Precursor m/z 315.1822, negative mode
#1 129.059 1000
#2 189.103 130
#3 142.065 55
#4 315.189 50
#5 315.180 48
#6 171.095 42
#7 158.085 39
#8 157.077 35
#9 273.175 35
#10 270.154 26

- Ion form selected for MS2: [M-H]-
- Elemental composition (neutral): C17H24N4O2
- Note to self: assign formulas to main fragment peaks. 189.103 C11H13N2O-; 158.085 C10H10N2-; 157.077 C10H9N2-; 142.065 C10H8N-; 129.059 C9H7N-
- Interpret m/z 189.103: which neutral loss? C6H10N2O
- Tentative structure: CN(CC(N)=O)CC1CN(Cc2cccc3[nH]ccc23)CCO1
- Chemical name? 2-[({4-[(1H-indol-4-yl)methyl]morpholin-2-yl}methyl)(methyl)amino]acetamide
- Instrument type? Bruker timsTOF Pro 2
- Energy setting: 40 eV
- CCS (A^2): 171.5
